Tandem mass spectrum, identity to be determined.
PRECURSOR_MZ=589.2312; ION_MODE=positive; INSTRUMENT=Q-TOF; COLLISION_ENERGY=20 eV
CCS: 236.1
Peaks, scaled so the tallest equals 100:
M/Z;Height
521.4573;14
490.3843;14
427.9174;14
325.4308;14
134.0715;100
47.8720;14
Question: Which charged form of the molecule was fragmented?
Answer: [2M+H]+
Question: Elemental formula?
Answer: C16H14N4O2
Question: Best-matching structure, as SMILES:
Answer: O=C(CNC(=O)c1ccccc1)Nc1cccc2[nH]ncc12
Question: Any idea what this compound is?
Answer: N-(1H-indazol-4-yl)-2-(phenylformamido)acetamide
